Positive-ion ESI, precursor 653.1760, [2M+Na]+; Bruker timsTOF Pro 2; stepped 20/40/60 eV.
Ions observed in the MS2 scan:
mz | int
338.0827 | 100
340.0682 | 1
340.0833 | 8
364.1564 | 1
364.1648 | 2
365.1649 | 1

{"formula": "C17H17NO3S", "rdbe": "10"}
